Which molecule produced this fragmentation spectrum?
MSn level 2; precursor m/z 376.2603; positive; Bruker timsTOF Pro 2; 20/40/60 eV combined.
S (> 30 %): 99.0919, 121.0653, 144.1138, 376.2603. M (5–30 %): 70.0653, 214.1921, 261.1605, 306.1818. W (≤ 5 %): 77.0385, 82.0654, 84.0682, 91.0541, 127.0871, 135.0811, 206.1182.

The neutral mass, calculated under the [M+H]+ assumption, is 376.2603 - 1.0073 = 375.2530 Da.
Of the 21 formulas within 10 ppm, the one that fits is C21H33N3O3 (+2.2 ppm, RDBE 7).
Main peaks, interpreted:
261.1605 C15H21N2O2+, loss of C6H13NO
214.1921 C11H24N3O+, loss of C10H10O2
144.1138 C6H14N3O+, loss of C15H20O2
121.0653 C8H9O+, loss of C13H25N3O2; methoxybenzyl
99.0919 C5H11N2+, loss of C16H23NO3
Result: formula C21H33N3O3, SMILES CCC(C)(C)NC(=O)CN1CCN(C(=O)CCc2ccc(OC)cc2)CC1
